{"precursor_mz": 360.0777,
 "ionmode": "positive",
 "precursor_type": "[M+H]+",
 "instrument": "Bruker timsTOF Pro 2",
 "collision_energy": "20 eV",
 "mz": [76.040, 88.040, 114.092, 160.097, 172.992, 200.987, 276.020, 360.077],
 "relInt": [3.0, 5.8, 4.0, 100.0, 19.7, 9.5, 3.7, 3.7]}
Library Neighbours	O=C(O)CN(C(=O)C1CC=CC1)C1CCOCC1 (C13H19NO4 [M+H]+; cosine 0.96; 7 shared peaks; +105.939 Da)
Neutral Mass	359.0691
Formula	C16H19Cl2NO4
Smiles	O=C(O)CN(C(=O)CCc1cccc(Cl)c1Cl)C1CCOCC1
